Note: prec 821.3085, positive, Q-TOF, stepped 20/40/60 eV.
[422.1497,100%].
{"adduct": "[2M+Na]+", "neutral_mass": "399.1594", "formula": "C21H22FN3O4"}
